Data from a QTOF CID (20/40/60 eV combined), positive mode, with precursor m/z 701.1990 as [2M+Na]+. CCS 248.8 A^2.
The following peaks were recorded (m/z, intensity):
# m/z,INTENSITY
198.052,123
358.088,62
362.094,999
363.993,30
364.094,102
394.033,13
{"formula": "C18H17N3O2S", "fragments": "198.052 C10H9NNaO2+", "smiles": "Cc1cccc2sc(NC(=O)CNC(=O)Cc3ccccc3)nc12", "name": "N-{[(4-methyl-1,3-benzothiazol-2-yl)carbamoyl]methyl}-2-phenylacetamide"}
